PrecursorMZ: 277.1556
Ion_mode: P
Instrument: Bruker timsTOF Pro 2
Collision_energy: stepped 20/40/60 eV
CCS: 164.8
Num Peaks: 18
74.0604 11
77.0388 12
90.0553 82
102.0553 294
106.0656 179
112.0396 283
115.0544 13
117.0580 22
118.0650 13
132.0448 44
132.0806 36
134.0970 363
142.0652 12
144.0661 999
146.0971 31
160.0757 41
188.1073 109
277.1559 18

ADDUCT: [M+H]+
NEUTRAL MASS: 276.1474
PRECURSOR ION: C15H21N2O3+
FRAGMENTS: 188.1073 C12H14NO+, 144.0661 C6H10NO3+, 134.0970 C9H12N+, 132.0448 C8H6NO+, 112.0396 C5H6NO2+, 106.0656 C7H8N+, 102.0553 C4H8NO2+, 90.0553 C3H8NO2+
FORMULA: C15H20N2O3
RDBE: 7
GROUPS: amide; methoxy; benzene ring
SMILES: COCC(=O)NCCC(=O)N1CCCc2ccccc21
